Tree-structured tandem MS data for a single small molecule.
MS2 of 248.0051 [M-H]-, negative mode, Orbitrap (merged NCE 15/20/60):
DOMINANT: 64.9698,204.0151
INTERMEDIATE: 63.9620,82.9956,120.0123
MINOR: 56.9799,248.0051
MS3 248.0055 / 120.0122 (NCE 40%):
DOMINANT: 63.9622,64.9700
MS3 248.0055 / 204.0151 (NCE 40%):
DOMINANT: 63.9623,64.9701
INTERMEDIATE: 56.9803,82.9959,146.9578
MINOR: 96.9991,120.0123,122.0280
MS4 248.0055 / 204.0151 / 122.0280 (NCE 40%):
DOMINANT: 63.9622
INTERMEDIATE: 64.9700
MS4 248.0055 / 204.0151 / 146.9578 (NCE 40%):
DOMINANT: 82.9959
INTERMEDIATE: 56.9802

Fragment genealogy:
C8H10NO4S2-, minus C5H4O2S gives C3H6NO2S-
C8H10NO4S2-, minus CO2 gives C7H10NO2S2-, minus C4H2S gives C3H8NO2S-
C8H10NO4S2-, minus CO2 gives C7H10NO2S2-, minus C3H7N gives C4H3O2S2-
{"formula": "C8H11NO4S2", "name": "4-(propylsulfamoyl)thiophene-2-carboxylic acid", "smiles": "CCCNS(=O)(=O)c1csc(C(=O)O)c1"}
